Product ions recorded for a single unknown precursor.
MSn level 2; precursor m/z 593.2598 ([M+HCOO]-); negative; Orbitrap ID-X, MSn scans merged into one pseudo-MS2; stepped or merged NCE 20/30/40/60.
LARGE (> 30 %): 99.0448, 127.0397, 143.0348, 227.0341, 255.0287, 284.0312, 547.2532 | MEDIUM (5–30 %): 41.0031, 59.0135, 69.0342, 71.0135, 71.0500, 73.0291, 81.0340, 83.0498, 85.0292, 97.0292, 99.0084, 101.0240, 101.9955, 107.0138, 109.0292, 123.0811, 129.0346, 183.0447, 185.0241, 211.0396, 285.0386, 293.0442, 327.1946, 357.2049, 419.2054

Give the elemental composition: C29H40O10
Any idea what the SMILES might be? CC1CC(O)C2(O)OC3CC4(C=O)C(CCC5C4CCC4(C)C(O)(C6=CC(=O)OC6)CCC54O)CC3OC2O1
